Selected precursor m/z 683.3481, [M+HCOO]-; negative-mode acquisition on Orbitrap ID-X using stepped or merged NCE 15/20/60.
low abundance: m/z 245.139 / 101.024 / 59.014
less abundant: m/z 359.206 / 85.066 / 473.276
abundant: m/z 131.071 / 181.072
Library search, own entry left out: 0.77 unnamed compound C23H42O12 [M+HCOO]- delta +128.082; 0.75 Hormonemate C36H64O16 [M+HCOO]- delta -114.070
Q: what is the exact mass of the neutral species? 638.3514
What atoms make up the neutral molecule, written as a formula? C30H54O14
Assigned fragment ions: 359.206 C18H31O7-, 181.072 C6H13O6-, 131.071 C6H11O3-
Predicted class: Organic acids and derivatives > Peptidomimetics > Depsipeptides
Can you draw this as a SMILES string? CCC(C)C(O)C(=O)OC(C(=O)OC(C(=O)OC(C(=O)OCC(O)C(O)C(O)C(O)CO)C(C)CC)C(C)CC)C(C)CC
